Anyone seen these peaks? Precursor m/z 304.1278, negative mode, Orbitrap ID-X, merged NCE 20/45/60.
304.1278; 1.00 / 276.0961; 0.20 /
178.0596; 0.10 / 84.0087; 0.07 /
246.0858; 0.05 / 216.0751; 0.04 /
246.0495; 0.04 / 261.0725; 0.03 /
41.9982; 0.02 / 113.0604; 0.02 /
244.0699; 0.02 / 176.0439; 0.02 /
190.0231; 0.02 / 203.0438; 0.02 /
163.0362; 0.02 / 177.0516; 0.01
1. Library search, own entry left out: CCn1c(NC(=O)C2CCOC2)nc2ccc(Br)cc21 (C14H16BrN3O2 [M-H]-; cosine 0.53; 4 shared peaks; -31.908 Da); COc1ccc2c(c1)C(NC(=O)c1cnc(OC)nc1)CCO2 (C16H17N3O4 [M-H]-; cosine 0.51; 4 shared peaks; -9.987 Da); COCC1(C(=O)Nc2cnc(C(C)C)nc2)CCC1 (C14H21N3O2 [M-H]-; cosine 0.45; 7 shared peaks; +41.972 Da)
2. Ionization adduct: [M-H]-
3. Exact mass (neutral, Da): 305.1351
4. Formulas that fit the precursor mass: C13H18F3N3O2 (-0.1 ppm), C15H22ClF2NO (-2.4 ppm), C16H20FN3S (-3.7 ppm), C10H19F4N3O3 (-3.9 ppm); 11 CHNOPSFCl formulas within 5 ppm
5. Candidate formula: C13H18F3N3O2
6. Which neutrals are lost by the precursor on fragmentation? C2H4 (ethylene) to 276.0961
7. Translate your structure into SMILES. COCC1(C(=O)Nc2c(C)c(C(F)(F)F)nn2C)CCC1
